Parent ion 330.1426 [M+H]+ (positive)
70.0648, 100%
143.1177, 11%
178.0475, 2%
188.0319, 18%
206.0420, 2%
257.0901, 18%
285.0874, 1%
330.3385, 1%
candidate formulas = C15H18F3N3O2 (+0.6 ppm), C12H28ClN3OS2 (-2.8 ppm), C18H17F2N3O (+4.1 ppm), C9H23N5O6S (-4.8 ppm), C14H23ClF3NO2 (-4.9 ppm); 27 CHNOPSFCl formulas within 5 ppm
formula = C15H18F3N3O2
fragments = 257.0901 C12H12F3N2O+; 188.0319 C8H5F3NO+; 143.1177 C7H15N2O+; 70.0648 C4H8N+
diagnostic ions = 70.0648 = pyrrolinium (proline/pyrrolidine immonium)
smiles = CN(C)C(=O)C1CCCN1C(=O)Cc1cccc(C(F)(F)F)n1
instrument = Orbitrap ID-X
collision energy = NCE 30%
